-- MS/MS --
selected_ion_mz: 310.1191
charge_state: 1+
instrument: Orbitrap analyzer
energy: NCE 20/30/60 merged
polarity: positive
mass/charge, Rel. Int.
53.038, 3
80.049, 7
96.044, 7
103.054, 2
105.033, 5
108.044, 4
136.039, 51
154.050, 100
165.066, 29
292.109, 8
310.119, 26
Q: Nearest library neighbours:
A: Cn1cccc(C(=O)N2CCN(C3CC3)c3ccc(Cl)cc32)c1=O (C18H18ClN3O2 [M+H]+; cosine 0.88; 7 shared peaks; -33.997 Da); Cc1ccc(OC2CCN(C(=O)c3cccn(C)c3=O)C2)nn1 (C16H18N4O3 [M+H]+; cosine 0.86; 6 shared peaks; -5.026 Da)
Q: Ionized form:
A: [M+H]+
Q: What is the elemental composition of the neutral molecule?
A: C17H15N3O3
Q: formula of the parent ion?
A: C17H16N3O3+
Q: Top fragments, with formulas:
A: 292.109 C17H14N3O2+, 165.066 C8H9N2O2+, 136.039 C7H6NO2+
Q: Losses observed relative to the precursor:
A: H2O (water) to 292.109
Q: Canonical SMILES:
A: Cn1cccc(C(=O)NCc2cc(-c3ccccc3)on2)c1=O
